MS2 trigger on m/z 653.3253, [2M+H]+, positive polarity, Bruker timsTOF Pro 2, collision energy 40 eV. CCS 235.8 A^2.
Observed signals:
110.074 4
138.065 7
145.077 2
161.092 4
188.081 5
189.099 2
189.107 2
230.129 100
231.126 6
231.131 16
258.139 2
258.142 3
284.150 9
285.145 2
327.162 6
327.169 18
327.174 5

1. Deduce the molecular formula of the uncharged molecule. C15H18N8O
2. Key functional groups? amide, benzene ring
3. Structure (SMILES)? Cc1ccc(NC(=O)CCCn2cncn2)cc1-n1nnnc1C
